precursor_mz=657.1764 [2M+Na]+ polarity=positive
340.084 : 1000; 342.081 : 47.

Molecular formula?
C16H16ClN3O2
Q: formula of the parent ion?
C32H32Cl2N6NaO4+
Instrument:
Bruker timsTOF Pro 2
Energy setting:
40 eV
Collision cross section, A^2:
268.0
